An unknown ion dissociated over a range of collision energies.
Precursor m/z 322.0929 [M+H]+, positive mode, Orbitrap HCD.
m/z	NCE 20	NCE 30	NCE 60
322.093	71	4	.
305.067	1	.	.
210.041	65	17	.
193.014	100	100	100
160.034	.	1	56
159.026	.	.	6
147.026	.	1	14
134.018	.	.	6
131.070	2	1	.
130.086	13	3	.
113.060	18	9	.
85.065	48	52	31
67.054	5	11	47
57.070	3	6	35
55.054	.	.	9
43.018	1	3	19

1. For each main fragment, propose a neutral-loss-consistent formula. 210.041 C10H12NS2+; 193.014 C10H9S2+; 130.086 C6H12NO2+; 113.060 C6H9O2+; 85.065 C5H9O+; 67.054 C5H7+; 57.070 C4H9+; 43.018 C2H3O+
2. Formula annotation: C16H19NO2S2
3. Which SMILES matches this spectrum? O=C(NCCc1ccc(-c2ccsc2)s1)C1CCOCC1
